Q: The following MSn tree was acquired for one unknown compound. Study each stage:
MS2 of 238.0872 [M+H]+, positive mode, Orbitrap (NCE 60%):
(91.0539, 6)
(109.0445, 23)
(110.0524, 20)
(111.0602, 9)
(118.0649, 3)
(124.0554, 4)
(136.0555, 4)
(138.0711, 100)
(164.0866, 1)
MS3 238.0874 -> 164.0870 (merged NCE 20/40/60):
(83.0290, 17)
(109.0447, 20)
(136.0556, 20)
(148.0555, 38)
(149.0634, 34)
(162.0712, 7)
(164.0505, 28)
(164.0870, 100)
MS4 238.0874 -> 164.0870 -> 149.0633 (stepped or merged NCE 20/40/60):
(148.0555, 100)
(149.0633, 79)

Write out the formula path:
C12H13FNO3+ -(C2H2O3)-> C10H11FN+ -(CH3)-> C9H8FN+
Formula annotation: C12H12FNO3. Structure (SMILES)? c1(F)cc(N2CC(C(=O)O)CC2=O)ccc1C.
